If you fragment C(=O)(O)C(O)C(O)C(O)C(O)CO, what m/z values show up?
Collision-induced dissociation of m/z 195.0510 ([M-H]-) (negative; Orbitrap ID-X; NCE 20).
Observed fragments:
mz: [195.0504,75.0082,129.0188,99.0082,87.0082,59.0133]
intensity: [1000,548,520,215,124,84]
